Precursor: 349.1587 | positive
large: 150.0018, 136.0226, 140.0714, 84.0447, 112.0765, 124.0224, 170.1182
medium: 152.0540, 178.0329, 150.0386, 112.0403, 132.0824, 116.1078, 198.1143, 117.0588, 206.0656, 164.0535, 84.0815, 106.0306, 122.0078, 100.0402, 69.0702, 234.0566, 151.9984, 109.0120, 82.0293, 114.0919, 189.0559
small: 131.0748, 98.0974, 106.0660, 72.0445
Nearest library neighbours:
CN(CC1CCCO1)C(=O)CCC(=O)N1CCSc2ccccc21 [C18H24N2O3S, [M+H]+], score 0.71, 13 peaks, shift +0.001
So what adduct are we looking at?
[M+H]+
From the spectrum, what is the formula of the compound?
C18H24N2O3S
Which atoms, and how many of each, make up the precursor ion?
C18H25N2O3S+
Interpreted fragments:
150.0018 C7H4NOS+, 140.0714 C7H10NO2+, 136.0226 C7H6NS+
Connectivity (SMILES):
CC1CN(C(=O)CCC(=O)N2CCSc3ccccc32)C(C)CO1
MS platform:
Bruker timsTOF Pro 2
Which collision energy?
60 eV
CCS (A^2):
184.7
